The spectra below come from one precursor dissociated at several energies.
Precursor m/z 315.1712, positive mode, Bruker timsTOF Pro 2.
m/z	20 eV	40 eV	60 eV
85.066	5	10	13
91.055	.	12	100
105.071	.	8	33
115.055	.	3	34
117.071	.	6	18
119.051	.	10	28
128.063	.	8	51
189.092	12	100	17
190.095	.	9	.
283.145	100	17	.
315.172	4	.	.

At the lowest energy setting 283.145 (C17H19N2O2+) is the base peak; at the highest, 91.055 (C7H7+) is.
{"adduct": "[M+H]+", "fragments": "283.145 C17H19N2O2+; 128.063 C10H8+; 119.051 C8H7O+; 117.071 C9H9+; 115.055 C9H7+; 105.071 C8H9+; 91.055 C7H7+; 85.066 C5H9O+", "formula": "C18H22N2O3", "smiles": "C1(OC)(c2noc(-c3cccc(C4CCCOC4)c3)n2)CCC1", "name": "3-(1-methoxycyclobutyl)-5-[3-(oxan-3-yl)phenyl]-1,2,4-oxadiazole"}
